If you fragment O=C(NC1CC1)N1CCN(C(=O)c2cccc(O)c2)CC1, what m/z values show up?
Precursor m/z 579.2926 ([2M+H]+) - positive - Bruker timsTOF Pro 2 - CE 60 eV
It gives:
Intense, >30%	190.0873 [C11H12NO2+], 121.0281 [C7H5O2+], 93.0336 [C6H5O+]
Collision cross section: 223.6
